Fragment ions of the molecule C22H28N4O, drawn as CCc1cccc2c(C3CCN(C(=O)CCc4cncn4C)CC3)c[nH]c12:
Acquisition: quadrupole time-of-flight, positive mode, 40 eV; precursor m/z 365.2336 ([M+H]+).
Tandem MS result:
strong (>30%): 95.061 137.072 365.235
medium (5-30%): 84.081 109.077 229.171
weak (<5%): 110.084 220.145
